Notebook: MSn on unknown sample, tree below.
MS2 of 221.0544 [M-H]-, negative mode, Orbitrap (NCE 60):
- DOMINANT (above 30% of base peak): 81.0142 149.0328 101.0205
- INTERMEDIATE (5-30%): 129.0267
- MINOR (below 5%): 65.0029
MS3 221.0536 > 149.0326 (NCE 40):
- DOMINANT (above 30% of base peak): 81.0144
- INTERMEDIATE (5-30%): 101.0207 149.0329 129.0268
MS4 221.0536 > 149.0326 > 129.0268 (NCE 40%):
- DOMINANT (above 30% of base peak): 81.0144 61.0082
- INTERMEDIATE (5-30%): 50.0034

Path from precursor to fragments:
C8H8F3N2O2- -(C3H4O2)-> C5H4F3N2- -(FH)-> C5H3F2N2-
Based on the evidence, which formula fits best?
C8H9F3N2O2
Assigned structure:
c1(C)cc(C(F)(F)F)nn1CCC(=O)O
